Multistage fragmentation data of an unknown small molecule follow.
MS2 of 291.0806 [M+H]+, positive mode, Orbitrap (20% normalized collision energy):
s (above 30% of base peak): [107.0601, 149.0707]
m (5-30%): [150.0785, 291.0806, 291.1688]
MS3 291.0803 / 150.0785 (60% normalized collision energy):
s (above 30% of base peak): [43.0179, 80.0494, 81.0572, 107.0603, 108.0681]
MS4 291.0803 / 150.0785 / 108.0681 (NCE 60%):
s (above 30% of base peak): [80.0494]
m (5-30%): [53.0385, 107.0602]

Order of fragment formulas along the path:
C14H15N2O3S+, minus C6H5O2S gives C8H10N2O+, minus C2H2O gives C6H8N2+
1. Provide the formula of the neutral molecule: C14H14N2O3S
2. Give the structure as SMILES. CC(=O)Nc1ccc(NS(=O)(=O)c2ccccc2)cc1
